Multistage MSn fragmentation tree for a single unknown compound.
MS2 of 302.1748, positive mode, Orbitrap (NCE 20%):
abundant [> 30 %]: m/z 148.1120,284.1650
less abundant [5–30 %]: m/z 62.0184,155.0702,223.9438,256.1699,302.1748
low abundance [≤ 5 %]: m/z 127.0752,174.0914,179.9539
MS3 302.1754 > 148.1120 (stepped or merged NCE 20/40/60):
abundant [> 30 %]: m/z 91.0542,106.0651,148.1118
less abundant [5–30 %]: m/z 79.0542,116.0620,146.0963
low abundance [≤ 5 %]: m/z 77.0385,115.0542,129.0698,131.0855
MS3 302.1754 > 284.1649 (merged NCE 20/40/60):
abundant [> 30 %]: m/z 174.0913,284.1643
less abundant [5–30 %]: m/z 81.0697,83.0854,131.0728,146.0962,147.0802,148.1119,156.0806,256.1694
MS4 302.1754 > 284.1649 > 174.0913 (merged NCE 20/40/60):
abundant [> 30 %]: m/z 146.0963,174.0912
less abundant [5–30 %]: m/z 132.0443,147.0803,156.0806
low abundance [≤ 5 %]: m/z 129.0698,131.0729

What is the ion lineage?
C18H24NO3+ -(C8H10O3)-> C10H14N+
C18H24NO3+ -(H2O)-> C18H22NO2+ -(C7H10O)-> C11H12NO+
Ion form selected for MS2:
[M+H]+
Which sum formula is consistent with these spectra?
C18H23NO3
Give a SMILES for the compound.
O=C(O)C1CCCCC1C(=O)Nc1cccc2c1CCCC2
Name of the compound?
2-(5,6,7,8-tetrahydronaphthalen-1-ylcarbamoyl)cyclohexanecarboxylic acid
